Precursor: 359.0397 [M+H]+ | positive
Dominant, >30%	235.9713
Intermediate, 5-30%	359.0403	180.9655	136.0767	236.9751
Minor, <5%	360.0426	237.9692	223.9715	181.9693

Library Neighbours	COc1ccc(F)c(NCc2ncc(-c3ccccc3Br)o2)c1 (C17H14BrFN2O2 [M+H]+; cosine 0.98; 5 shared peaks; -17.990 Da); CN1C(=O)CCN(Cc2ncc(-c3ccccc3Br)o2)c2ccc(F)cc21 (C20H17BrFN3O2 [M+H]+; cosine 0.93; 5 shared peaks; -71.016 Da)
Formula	C17H15BrN2O2
Fragments	235.9713 C10H7BrNO+; 136.0767 C8H10NO+
Smiles	COc1ccccc1NCc1ncc(-c2ccccc2Br)o1
Instrument	Bruker timsTOF Pro 2
Collision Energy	20 eV
Ccs	175.3
